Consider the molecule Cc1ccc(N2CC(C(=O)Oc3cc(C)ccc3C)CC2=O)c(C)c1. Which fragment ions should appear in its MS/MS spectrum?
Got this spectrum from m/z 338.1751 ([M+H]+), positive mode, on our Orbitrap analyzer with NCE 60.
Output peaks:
LOW ABUNDANCE, ≤ 5 % | 107.0852, 132.0804, 145.0882, 160.0754, 160.1118
LESS ABUNDANT, 5–30 % | 105.0695, 123.0800, 146.0597, 188.1068
ABUNDANT, > 30 % | 134.0960
